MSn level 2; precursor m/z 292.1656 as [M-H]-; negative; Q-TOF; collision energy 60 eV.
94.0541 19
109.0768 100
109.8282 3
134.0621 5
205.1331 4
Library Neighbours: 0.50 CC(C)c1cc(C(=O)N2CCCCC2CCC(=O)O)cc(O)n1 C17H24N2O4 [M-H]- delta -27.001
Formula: C15H23N3O3
Fragments: 205.1331 C12H17N2O-, 109.0768 C6H9N2-, 94.0541 C5H6N2-
Groups: carboxylic acid, amide, piperidine, pyrazole
Smiles: c1(C)c(C(=O)N2CCCC(CCC(=O)O)C2)c(C)nn1C
